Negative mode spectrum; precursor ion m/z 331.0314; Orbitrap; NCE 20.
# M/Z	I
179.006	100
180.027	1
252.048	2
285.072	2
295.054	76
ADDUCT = [M+Cl]-
NEUTRAL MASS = 296.0620
FORMULA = C10H11F3N2O5
GROUPS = alcohol, pyrimidine, trifluoromethyl
SMILES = FC(F)(F)c1cn(C2CC(O)C(CO)O2)c(=O)[nH]c1=O
NAME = Trifluridine
